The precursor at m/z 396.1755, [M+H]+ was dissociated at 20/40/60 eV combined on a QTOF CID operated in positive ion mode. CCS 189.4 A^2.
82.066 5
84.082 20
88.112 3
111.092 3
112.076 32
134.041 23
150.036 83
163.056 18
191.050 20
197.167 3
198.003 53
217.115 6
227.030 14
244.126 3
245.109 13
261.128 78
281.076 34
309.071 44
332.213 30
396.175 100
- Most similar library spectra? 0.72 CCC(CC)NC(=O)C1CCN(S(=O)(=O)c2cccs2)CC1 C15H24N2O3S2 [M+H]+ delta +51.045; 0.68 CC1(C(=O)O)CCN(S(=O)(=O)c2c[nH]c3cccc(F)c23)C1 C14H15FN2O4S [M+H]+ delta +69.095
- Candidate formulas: C11H28ClF2N7O2S (+0.1 ppm), C19H26FN3O3S (+0.8 ppm), C21H27ClFNO3 (+4.7 ppm), C16H28Cl2FN5O (+6.9 ppm); 100 CHNOPSFCl formulas within 10 ppm
- Formula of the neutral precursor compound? C19H26FN3O3S
- Major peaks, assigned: 309.071 C14H14FN2O3S+, 281.076 C13H14FN2O2S+, 198.003 C8H5FNO2S+
- Elucidated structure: CC(C)C(C)NC(=O)C1CCN(S(=O)(=O)c2c[nH]c3cccc(F)c23)CC1
